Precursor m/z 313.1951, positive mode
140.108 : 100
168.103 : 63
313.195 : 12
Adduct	[M+H]+
Formula	C16H28N2O2S
Fragments	168.103 C9H14NO2+; 140.108 C8H14NO+
Smiles	CSC1CCCC(NC(=O)C(C(C)C)N2CCCC2=O)C1
Name	3-methyl-N-[3-(methylsulfanyl)cyclohexyl]-2-(2-oxopyrrolidin-1-yl)butanamide
Instrument	Bruker timsTOF Pro 2
Collision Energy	20 eV
Ccs	173.1
